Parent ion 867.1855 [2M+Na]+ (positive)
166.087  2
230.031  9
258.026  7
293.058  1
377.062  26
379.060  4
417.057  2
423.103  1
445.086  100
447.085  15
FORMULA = C19H22N2O5S2
FRAGMENTS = 445.086 C19H22N2NaO5S2+; 230.031 C9H12NO2S2+
GROUPS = ester; amide; sulfonamide; benzene ring; piperidine; thiophene
SMILES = O(CC)C(=O)c1ccccc1NC(=O)C1CCCN(S(=O)(=O)c2cccs2)C1
INSTRUMENT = Bruker timsTOF Pro 2
COLLISION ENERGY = 60 eV
CCS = 279.6
